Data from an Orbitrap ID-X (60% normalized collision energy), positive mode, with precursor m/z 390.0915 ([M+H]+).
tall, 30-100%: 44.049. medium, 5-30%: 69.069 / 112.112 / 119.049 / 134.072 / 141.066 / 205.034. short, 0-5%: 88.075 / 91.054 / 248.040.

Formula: C16H24INO2
Smiles: Cc1ccc(OCCOCCNC2CCCC2)c(I)c1
